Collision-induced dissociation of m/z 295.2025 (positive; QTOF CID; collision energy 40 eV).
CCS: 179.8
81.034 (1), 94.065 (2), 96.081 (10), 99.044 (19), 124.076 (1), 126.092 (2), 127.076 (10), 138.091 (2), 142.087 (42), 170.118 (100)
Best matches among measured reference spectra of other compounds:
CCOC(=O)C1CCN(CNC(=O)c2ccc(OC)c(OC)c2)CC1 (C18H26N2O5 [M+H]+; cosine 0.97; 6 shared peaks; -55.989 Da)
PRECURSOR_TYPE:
[M+H]+
Molecular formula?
C16H26N2O3
Annotated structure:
CCOC(=O)C1CCN(Cc2ncc(C(C)(C)C)o2)CC1
Any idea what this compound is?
ethyl 1-[(5-tert-butyl-1,3-oxazol-2-yl)methyl]piperidine-4-carboxylate
